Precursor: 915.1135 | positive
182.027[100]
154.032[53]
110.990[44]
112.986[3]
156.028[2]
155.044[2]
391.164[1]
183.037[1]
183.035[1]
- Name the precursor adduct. [2M+H]+
- What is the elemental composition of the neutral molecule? C18H20ClN3O5S2
- What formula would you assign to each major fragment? 182.027 C8H8NO2S+, 154.032 C7H8NOS+, 110.990 C5H3OS+
- Count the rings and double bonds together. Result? 10
- Deduced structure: CN(CC(=O)Nc1ccc(Cl)c(S(=O)(=O)N2CCOCC2)c1)C(=O)c1cccs1
- MS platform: Bruker timsTOF Pro 2
- Collision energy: 60 eV
- Collision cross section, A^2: 278.1
